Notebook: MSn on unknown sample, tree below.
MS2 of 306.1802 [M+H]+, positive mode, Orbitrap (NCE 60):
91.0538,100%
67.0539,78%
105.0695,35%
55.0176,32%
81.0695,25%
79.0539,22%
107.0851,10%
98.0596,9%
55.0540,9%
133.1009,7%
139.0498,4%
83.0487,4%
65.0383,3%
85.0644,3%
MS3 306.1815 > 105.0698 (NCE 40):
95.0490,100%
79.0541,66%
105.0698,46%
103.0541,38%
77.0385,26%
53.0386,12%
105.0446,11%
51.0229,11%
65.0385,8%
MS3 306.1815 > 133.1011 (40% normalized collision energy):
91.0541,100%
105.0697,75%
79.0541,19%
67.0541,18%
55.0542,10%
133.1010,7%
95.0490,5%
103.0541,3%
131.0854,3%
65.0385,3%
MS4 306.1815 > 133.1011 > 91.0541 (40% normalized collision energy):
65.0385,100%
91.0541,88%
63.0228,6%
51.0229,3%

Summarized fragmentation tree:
C16H24N3O3+ -(C8H15N3O3)-> C8H9+
C16H24N3O3+ -(C6H11N3O3)-> C10H13+ -(C3H6)-> C7H7+
Molecular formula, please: C16H23N3O3
Resolved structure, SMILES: O=C(NCCn1ccc(=O)[nH]c1=O)C1CC1C1CCCCC1
